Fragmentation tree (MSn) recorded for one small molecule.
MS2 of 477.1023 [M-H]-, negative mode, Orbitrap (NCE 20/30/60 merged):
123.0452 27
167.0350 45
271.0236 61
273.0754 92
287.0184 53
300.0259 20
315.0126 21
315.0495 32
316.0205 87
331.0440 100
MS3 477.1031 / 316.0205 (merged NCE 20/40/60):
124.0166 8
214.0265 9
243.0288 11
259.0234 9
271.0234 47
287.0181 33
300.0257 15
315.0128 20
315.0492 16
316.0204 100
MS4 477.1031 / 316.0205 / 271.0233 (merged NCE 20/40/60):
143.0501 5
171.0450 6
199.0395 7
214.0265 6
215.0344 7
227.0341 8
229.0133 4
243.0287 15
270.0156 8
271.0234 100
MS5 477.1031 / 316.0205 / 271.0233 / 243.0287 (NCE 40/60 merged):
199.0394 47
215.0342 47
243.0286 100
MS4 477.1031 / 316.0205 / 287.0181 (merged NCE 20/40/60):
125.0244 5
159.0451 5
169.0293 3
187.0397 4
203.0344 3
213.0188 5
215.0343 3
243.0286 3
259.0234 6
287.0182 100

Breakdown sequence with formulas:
C22H21O12-, minus C7H13O4 gives C15H8O8-, minus CHO2 gives C14H7O6-, minus CO gives C13H7O5-
C22H21O12-, minus C7H13O4 gives C15H8O8-, minus CHO gives C14H7O7-
formula	C22H22O12
smiles	Oc1cc(O)c2c(=O)c(OC3OC(C)C(O)C(O)C3O)c(-c3cc(O)c(OC)c(O)c3)oc2c1
name	Mearnsitrin
reported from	Syzygium samarangense, Acacia silvestris, Acacia mearnsii and others
